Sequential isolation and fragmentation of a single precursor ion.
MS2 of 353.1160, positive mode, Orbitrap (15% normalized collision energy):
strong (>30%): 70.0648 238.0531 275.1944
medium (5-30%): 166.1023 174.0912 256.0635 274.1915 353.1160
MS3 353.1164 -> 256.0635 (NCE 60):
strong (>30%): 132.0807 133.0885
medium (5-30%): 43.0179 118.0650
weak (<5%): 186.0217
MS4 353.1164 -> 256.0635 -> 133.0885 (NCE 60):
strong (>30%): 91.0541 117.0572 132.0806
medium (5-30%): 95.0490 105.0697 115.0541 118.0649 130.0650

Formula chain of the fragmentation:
C16H21N2O5S+ -(C5H7NO)-> C11H14NO4S+ -(C2H3O4S)-> C9H11N+
State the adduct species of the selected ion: [M+H]+
What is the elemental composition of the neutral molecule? C16H20N2O5S
Canonical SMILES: C(C(=O)O)N(CC=C)S(=O)(=O)c1ccc2c(c1)CCCN2C(C)=O
